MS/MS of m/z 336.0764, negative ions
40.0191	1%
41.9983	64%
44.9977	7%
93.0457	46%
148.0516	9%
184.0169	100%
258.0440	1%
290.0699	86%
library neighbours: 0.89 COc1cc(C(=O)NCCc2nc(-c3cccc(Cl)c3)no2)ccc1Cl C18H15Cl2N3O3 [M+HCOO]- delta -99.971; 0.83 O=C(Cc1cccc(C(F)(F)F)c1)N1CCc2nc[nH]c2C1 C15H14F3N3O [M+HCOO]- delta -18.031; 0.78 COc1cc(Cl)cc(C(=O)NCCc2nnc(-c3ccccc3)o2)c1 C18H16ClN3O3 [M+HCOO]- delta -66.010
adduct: [M+HCOO]-
neutral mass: 291.0775
candidate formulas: C10H15FN3O4P (-0.8 ppm), C11H15ClFN3O3 (-1.4 ppm), C14H14ClN3O2 (+2.6 ppm), C12H13N5O2S (-2.7 ppm); 21 CHNOPSFCl formulas within 5 ppm
formula: C14H14ClN3O2
precursor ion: C15H15ClN3O4-
neutral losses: CH2O2 (formic acid from the adduct) to 290.0699
groups: amide; methoxy; benzene ring; imidazole; aryl chloride
smiles: COc1cc(Cl)ccc1C(=O)N1CCc2nc[nH]c2C1
name: 5-(4-CHLORO-2-METHOXYBENZOYL)-4,5,6,7-TETRAHYDRO-1H-IMIDAZO[4,5-C]PYRIDINE
instrument: Orbitrap ID-X, MSn scans merged into one pseudo-MS2
collision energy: stepped or merged NCE 15/20/40/60
